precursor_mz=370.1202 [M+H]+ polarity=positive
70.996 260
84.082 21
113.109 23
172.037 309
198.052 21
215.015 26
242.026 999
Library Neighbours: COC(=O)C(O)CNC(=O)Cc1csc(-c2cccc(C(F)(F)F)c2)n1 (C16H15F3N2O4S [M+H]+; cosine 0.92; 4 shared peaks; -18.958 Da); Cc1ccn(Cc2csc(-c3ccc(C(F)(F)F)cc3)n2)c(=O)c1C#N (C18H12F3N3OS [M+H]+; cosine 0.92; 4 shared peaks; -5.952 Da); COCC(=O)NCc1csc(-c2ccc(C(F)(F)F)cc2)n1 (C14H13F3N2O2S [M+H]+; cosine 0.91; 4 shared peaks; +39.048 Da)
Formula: C17H18F3N3OS
Fragments: 242.026 C11H7F3NS+
Smiles: CC1C(=O)NCCCN1Cc1csc(-c2ccc(C(F)(F)F)cc2)n1
Instrument: Bruker timsTOF Pro 2
Collision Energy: 60 eV
Ccs: 184.2
